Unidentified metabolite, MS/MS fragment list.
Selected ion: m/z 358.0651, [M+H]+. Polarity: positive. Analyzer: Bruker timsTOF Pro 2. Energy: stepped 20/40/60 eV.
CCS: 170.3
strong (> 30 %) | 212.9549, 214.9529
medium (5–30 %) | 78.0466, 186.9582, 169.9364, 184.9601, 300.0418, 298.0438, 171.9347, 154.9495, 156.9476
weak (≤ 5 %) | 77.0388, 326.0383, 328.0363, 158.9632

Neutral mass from [M+H]+: 358.0651 - 1.0073 = 357.0578 Da.
Allowing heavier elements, C15H20BrNO4 fits at +0.7 ppm (RDBE 6).
MS2 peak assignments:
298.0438 C13H17BrNO2+, loss of C2H4O2
212.9549 C8H6BrO2+, loss of C7H15NO2
184.9601 C7H6BrO+, loss of C8H15NO3
169.9364 C6H3BrO+, loss of C9H18NO3
78.0466 C6H6+, loss of C9H15BrNO4
For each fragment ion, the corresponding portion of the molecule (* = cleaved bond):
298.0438 *C(C)(CCC)NC(=O)c1cc(OC)ccc1Br
212.9549 *C(=O)c1cc(OC)ccc1Br
184.9601 *c1cc(OC)ccc1Br
169.9364 *Oc1ccc(Br)c(*)c1
The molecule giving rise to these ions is CCCC(C)(NC(=O)c1cc(OC)ccc1Br)C(=O)OC (C15H20BrNO4).
